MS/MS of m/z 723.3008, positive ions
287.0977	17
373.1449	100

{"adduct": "[2M+Na]+", "formula": "C17H20F2N4O2", "instrument": "Bruker timsTOF Pro 2", "collision_energy": "60 eV", "ccs": "249.1"}
